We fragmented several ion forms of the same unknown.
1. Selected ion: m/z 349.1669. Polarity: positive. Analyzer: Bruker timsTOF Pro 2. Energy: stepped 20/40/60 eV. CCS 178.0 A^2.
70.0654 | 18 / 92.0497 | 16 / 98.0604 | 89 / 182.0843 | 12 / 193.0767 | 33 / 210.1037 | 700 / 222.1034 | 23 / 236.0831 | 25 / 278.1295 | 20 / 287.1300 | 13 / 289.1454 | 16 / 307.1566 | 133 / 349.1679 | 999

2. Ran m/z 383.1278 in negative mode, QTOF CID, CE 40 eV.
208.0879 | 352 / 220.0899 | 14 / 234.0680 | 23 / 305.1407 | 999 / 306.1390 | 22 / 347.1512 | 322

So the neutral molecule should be 348.1596 from 349.1669 as [M+H]+, 348.1584 from 383.1278 as [M+Cl]-.
{"formula": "C20H20N4O2", "fragments": "from the [M+H]+ precursor, 307.1566 C18H19N4O+; 210.1037 C13H12N3+; 193.0767 C13H9N2+; 98.0604 C5H8NO+", "smiles": "CC(=O)N1CCC(C(=O)Nc2cccc(-c3nc4ccccc4[nH]3)c2)C1"}
